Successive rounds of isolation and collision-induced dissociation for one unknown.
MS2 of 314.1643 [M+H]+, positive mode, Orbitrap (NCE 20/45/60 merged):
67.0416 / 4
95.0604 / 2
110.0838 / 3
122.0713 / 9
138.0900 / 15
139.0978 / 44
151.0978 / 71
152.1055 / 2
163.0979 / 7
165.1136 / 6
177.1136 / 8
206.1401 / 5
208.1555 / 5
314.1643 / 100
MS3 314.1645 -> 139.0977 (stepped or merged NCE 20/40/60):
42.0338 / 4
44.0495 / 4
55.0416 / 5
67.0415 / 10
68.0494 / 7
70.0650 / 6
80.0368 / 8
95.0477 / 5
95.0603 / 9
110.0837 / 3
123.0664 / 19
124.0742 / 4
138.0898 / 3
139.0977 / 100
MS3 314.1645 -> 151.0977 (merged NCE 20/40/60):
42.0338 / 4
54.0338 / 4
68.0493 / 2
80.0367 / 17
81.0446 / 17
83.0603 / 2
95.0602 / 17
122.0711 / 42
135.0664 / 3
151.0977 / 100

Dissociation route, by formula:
C13H24N5O2S+ -(C7H13NO2S)-> C6H11N4+
C13H24N5O2S+ -(C6H13NO2S)-> C7H11N4+
Formula: C13H23N5O2S
Smiles: CCCS(=O)(=O)N1CCN(c2cc(N(C)C)cnn2)CC1
